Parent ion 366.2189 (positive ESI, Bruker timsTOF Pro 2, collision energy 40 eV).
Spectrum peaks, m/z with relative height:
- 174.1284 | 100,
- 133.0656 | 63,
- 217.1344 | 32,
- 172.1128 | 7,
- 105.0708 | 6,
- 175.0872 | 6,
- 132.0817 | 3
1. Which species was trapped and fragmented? [M+H]+
2. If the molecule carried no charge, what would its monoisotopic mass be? 365.2103
3. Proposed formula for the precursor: C22H28N3O2+
4. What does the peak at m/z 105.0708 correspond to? C8H9+
5. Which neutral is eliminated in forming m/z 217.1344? C9H11NO
6. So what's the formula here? C22H27N3O2
7. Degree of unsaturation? 11
8. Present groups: alcohol, aniline nitrogen, urea, benzene ring, pyrrolidine
9. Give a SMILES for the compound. CC(NC(=O)NC1c2ccccc2CC1O)c1cccc(N2CCCC2)c1
